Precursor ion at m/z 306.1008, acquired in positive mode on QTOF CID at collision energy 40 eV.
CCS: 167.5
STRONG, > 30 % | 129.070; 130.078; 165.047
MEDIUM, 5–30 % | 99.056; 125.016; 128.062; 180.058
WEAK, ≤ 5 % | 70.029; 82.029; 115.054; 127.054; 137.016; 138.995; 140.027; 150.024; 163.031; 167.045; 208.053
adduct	[M+H]+
formula	C15H16ClN3O2
smiles	O=C(NCc1ccon1)N1CCCC1c1cccc(Cl)c1
